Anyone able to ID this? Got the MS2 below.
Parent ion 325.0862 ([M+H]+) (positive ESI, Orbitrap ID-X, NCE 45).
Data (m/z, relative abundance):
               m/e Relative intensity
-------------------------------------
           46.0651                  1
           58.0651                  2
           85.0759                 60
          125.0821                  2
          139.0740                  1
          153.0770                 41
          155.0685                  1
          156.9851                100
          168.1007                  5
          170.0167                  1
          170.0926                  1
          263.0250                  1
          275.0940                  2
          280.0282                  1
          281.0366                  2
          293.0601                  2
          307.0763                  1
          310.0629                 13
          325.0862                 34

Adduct [M+H]+ -> M = 325.0862 - 1.0073 = 324.0789 Da
Elemental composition C14H14ClFN4O2 (0.0 ppm, RDBE 9), picked from 44 formulas within 5 ppm.
Formulas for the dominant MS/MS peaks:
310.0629 C13H12ClFN4O2+, loss of a methyl radical (CH3)
168.1007 C7H12N4O+, loss of C7H3ClFO
156.9851 C7H3ClFO+, loss of C7H12N4O
153.0770 C6H9N4O+, loss of C8H6ClFO
Pieces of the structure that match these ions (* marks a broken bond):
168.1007 *Nc1cnc(OC)nc1N(C)C
156.9851 *C(=O)c1ccc(F)cc1Cl
Answer: C14H14ClFN4O2, COc1ncc(NC(=O)c2ccc(F)cc2Cl)c(N(C)C)n1
